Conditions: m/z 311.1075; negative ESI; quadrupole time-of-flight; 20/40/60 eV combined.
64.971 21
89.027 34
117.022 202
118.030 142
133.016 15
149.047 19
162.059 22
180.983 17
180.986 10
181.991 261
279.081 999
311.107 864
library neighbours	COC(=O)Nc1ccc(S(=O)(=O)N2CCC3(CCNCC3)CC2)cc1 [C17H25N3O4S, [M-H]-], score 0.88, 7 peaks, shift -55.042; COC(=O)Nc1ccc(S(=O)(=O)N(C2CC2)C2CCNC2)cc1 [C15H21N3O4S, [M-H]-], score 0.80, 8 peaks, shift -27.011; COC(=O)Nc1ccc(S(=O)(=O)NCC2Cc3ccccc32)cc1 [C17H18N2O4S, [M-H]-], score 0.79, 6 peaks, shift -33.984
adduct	[M-H]-
formula	C14H20N2O4S
fragments	279.081 C13H15N2O3S-, 181.991 C7H4NO3S-, 118.030 C7H4NO-, 117.022 C7H3NO-
smiles	CC1CCN(S(=O)(=O)c2ccc(NC(=O)OC)cc2)CC1
name	methyl N-{4-[(4-methylpiperidin-1-yl)sulfonyl]phenyl}carbamate
